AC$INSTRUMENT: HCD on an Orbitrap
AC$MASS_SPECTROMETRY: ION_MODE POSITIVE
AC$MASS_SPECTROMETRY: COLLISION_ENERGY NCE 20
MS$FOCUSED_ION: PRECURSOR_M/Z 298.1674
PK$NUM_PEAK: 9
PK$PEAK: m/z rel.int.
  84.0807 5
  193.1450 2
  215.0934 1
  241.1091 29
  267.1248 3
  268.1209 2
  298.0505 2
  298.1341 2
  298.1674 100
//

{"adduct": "[M+H]+", "neutral_mass": "297.1590", "candidate_formulas": "C13H20FN5O2 (+0.1 ppm), C15H24ClN3O (-2.2 ppm), C12H27NO5S (-2.9 ppm), C16H19N5O (+3.9 ppm), C12H24FNO6 (+4.6 ppm); 9 CHNOPSFCl formulas within 5 ppm", "formula": "C16H19N5O", "fragments": "267.1248 C15H15N4O+; 241.1091 C13H13N4O+; 84.0807 C5H10N+", "class": "Organonitrogen compounds / Amines", "name": "Pipofezine", "smiles": "CN1CCN(c2cc3c(nn2)Oc2ccccc2N3C)CC1"}
